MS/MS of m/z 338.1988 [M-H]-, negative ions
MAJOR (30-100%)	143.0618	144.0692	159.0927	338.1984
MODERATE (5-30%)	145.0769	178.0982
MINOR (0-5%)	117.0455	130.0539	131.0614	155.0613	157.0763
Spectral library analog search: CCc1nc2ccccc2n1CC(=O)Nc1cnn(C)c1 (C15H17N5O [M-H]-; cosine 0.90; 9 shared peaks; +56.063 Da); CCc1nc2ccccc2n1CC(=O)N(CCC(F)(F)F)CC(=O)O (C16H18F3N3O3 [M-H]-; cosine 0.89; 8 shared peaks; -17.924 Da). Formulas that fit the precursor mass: C19H25N5O (+0.5 ppm), C16H26FN5O2 (-2.9 ppm), C15H31ClFN3O2 (-8.3 ppm); 22 CHNOPSFCl formulas within 10 ppm. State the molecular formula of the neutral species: C19H25N5O. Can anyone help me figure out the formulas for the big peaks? 159.0927 C10H11N2-; 144.0692 C9H8N2-; 143.0618 C9H7N2-. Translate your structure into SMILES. CCc1nc2ccccc2n1CC(=O)NC(c1cnn(C)c1)C(C)C. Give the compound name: 2-(2-ethyl-1H-1,3-benzodiazol-1-yl)-N-[2-methyl-1-(1-methyl-1H-pyrazol-4-yl)propyl]acetamide. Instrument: Bruker timsTOF Pro 2. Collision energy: stepped 20/40/60 eV. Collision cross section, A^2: 197.9.
